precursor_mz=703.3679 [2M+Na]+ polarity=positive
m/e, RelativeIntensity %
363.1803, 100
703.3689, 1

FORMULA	C19H24N4O2
FRAGMENTS	363.1803 C19H24N4NaO2+
INSTRUMENT	Bruker timsTOF Pro 2
COLLISION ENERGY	20/40/60 eV combined
CCS	273.0
